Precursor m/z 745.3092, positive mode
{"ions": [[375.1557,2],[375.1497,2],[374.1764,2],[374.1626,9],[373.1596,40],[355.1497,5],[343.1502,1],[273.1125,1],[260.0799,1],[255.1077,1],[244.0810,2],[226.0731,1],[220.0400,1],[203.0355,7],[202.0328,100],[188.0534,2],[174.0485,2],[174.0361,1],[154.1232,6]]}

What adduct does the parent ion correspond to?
[2M+H]+
Assigned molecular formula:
C20H24N2O3S
Fragment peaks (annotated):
202.0328 C11H8NOS+, 154.1232 C9H16NO+
Structure, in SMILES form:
Cc1nc(-c2ccc(C(=O)N3CC(C)OC4(CCOCC4)C3)cc2)cs1
Instrument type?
Bruker timsTOF Pro 2
Energy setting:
60 eV
Collision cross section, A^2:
279.1
